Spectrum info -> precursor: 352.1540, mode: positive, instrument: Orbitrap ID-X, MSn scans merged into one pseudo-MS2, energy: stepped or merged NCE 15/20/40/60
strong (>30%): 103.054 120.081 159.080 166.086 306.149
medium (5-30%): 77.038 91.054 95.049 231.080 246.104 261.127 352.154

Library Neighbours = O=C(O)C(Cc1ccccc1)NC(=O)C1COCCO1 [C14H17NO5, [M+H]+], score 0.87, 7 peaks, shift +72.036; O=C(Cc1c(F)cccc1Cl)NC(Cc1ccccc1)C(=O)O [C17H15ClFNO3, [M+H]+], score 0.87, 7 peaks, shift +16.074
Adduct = [M+H]+
Candidate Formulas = C11H19F2N7O4 (+0.2 ppm), C21H21NO4 (-1.0 ppm), C11H25ClF3N5S (-1.2 ppm), C14H18F5N5 (-4.3 ppm), C9H24F2N5O5P (-4.5 ppm); 31 CHNOPSFCl formulas within 5 ppm
Formula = C21H21NO4
Precursor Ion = C21H22NO4+
Smiles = Cc1cc2occ(CC(=O)NC(Cc3ccccc3)C(=O)O)c2cc1C
